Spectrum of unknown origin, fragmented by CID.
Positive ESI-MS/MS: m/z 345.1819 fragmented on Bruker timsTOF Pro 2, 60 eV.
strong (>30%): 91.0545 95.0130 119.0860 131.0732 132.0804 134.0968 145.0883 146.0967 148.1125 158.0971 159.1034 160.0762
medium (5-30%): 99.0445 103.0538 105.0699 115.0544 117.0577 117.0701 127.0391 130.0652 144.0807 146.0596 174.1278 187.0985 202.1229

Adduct [M+H]+ -> M = 345.1819 - 1.0073 = 344.1746 Da
Searched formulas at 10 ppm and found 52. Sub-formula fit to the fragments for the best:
C19H24N2O4 +3.0 ppm, 94%
C13H25N6O3P +6.0 ppm, 94%
C12H21FN8O3 +7.4 ppm, 94%
NOTE: C19H24N2O4 and C13H25N6O3P tie on coverage -> reporting C19H24N2O4 (+3.0 ppm, RDBE 9)
Fragment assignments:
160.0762 C10H10NO+, loss of C9H15NO3
158.0971 C11H12N+, loss of C8H13NO4
148.1125 C10H14N+, loss of C9H11NO4
146.0967 C10H12N+, loss of C9H13NO4
134.0968 C9H12N+, loss of C10H13NO4
119.0860 C9H11+, loss of C10H14N2O4
95.0130 C5H3O2+, loss of C14H22N2O2
Cleavage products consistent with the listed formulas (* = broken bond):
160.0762 *C(=O)N(*)c1c(C)cc(C)cc1C
158.0971 *CCN(*)c1c(C)cc(C)cc1C
148.1125 *CN(*)c1c(C)cc(C)cc1C
146.0967 *CN(*)c1c(C)cc(C)cc1C
Here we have methyl 1-{[2-oxo-1-(2,4,6-trimethylphenyl)pyrrolidin-3-yl]carbamoyl}cyclopropane-1-carboxylate, C19H24N2O4, whose SMILES is COC(=O)C1(C(=O)NC2CCN(c3c(C)cc(C)cc3C)C2=O)CC1.
Note: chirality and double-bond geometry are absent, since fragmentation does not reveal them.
